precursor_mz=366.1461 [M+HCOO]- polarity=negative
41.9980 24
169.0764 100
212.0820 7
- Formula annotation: C19H19N3O2
- Precursor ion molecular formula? C20H20N3O4-
- Annotate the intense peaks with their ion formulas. 212.0820 C12H10N3O-; 169.0764 C11H9N2-; 41.9980 CNO-
- Annotated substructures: carbamate, benzene ring, imidazole
- SMILES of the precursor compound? CC(NC(=O)OCc1ccccc1)c1ncc(-c2ccccc2)[nH]1
- MS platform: Orbitrap ID-X
- Collision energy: NCE 20%
